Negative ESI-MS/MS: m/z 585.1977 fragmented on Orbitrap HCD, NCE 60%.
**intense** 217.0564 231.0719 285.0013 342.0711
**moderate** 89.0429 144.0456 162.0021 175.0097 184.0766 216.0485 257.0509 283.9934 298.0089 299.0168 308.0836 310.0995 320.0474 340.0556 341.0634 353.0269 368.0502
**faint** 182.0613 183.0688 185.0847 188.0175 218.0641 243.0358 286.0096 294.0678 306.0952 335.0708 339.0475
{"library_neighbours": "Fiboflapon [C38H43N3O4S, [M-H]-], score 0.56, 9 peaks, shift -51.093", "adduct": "[M-H]-", "candidate_formulas": "C34H35ClN2O3S (-1.2 ppm), C25H38Cl2F2N2O7 (+4.4 ppm), C26H35F5O7S (+4.5 ppm); 353 CHNOPSFCl formulas within 5 ppm", "formula": "C34H35ClN2O3S", "fragments": "342.0711 C19H17ClNOS-; 340.0556 C19H15ClNOS-; 89.0429 C4H9S-", "class": "Organoheterocyclic compounds / Quinolines and derivatives", "groups": "carboxylic acid, thioether, benzene ring, pyridine, indole, aryl chloride", "smiles": "n1c(COc2ccc3c(c2)c(SC(C)(C)C)c(CC(C)(C)C(=O)O)n3Cc2ccc(Cl)cc2)ccc2ccccc12", "name": "Quiflapon"}
